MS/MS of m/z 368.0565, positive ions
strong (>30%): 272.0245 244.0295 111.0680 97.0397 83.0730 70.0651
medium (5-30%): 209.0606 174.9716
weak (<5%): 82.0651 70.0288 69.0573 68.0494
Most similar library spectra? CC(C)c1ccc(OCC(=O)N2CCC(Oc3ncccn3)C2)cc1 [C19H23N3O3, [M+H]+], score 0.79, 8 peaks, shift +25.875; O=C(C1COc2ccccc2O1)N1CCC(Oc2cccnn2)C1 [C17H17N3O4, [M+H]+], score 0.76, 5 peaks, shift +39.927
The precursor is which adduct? [M+H]+
Monoisotopic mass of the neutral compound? 367.0490
Molecular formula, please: C16H15Cl2N3O3
Which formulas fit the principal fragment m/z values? 272.0245 C12H12Cl2NO2+; 244.0295 C11H12Cl2NO+; 174.9716 C7H5Cl2O+; 111.0680 C6H9NO+; 97.0397 C4H5N2O+; 83.0730 C5H9N+; 82.0651 C5H8N+; 70.0651 C4H8N+
Any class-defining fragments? 70.0651 = pyrrolinium (proline/pyrrolidine immonium)
Detected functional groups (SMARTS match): amide; benzene ring; pyrrolidine; pyrimidine; aryl chloride
Give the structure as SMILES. O=C(COc1ccc(Cl)cc1Cl)N1CCC(Oc2ccncn2)C1
MS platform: Orbitrap ID-X
CE: 30% (normalized)
